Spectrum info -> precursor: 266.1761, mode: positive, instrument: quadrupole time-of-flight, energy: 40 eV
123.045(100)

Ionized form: [M+H]+
Molecular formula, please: C15H23NO3
m/z 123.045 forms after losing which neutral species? C8H17NO
What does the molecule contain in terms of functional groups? amide; alcohol; furan
SMILES: o1cc(C)c(C(=O)NCC(O)C2CCCCC2)c1C
What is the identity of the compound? N-(2-cyclohexyl-2-hydroxyethyl)-2,4-dimethylfuran-3-carboxamide
